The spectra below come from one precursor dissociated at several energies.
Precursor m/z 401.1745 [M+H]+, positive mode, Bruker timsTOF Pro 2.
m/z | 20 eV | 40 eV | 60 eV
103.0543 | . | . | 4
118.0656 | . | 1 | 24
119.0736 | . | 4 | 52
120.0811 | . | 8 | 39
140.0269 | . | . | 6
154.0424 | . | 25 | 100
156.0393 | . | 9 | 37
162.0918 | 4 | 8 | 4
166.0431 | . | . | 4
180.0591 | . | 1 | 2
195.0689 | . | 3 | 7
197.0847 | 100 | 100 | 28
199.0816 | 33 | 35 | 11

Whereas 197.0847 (C10H14ClN2+) is the most intense fragment under gentle conditions, 154.0424 (C8H9ClN+) prevails under harsh ones.
Major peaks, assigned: 197.0847 C10H14ClN2+, 154.0424 C8H9ClN+, 120.0811 C8H10N+, 119.0736 C8H9N+, 118.0656 C8H8N+
Formula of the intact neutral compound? C21H25ClN4O2
What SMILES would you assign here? CC(=O)Nc1cccc(C(C)NC(=O)N2CCN(c3cccc(Cl)c3)CC2)c1
Putative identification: 4-(3-chlorophenyl)-N-[1-(3-acetamidophenyl)ethyl]piperazine-1-carboxamide
